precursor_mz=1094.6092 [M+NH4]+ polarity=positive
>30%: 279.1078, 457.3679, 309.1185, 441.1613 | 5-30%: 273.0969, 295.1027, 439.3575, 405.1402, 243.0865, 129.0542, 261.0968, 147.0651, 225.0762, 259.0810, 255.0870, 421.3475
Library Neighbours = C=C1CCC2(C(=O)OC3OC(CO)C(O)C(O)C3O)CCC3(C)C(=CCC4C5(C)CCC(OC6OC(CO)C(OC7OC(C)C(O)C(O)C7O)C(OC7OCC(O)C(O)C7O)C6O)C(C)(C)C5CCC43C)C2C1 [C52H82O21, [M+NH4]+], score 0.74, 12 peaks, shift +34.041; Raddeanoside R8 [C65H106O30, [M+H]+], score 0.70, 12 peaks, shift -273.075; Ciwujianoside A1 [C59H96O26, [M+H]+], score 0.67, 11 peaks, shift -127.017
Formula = C53H88O22
Smiles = CC1OC(OC2C(OC3COC(OC4CCC5(C)C(CCC6(C)C5CCC57OCC8(CCC(C)(CO)CC85)C(O)CC67C)C4(C)C)C(OC4OC(CO)C(O)C(O)C4O)C3O)OC(CO)C(O)C2O)C(O)C(O)C1O
Name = ardisicrenoside A
Reported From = Ardisia japonica, Ardisia crenata, Ardisia mamillata
Instrument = Orbitrap ID-X
Collision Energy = NCE 15%
